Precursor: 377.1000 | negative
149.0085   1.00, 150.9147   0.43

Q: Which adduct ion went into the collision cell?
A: [M+Cl]-
Q: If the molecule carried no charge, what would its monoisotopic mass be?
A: 342.1304
Q: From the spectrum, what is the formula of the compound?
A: C15H17F3N4O2
Q: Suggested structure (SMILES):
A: CC(C(=O)NC1(C#N)CCCCC1)n1nc(C(F)(F)F)ccc1=O
Q: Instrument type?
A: Orbitrap ID-X
Q: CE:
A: 60% (normalized)
